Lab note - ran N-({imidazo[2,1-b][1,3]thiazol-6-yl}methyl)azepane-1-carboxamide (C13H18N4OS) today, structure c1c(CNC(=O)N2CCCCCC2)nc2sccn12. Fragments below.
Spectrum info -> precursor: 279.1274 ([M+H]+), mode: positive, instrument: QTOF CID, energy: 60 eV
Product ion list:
<peaks>
137.0172   100% = C6H5N2S+
111.0017   67%
110.0062   6%
100.1126   3% = C6H14N+
98.0969   3% = C6H12N+
</peaks>
